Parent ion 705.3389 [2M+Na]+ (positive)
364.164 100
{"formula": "C19H23N3O3", "fragments": "364.164 C19H23N3NaO3+", "instrument": "Bruker timsTOF Pro 2", "collision_energy": "40 eV", "ccs": "263.6"}
